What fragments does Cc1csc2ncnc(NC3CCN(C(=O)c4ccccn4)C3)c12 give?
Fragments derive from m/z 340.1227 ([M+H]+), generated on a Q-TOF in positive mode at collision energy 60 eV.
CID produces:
strong (>30%): 78.034 190.044
medium (5-30%): 106.029 149.017 166.044 178.044 204.059 218.075 261.081
weak (<5%): 80.049 112.022 122.006 139.033 165.049 189.048 191.064 192.040 202.045 203.051
